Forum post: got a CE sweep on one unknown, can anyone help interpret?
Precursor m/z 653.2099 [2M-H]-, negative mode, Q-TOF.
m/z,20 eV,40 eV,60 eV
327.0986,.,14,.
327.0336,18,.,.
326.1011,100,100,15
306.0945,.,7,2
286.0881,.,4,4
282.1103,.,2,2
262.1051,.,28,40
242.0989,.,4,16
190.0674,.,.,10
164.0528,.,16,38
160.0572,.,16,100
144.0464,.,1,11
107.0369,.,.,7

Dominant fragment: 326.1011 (C16H15F3NO3-) at low energy, 160.0572 (C10H7FN-) at high energy.
FORMULA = C16H16F3NO3
SMILES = O=C(O)C1CN(C(=O)C2CCc3cc(F)ccc32)CC1C(F)F
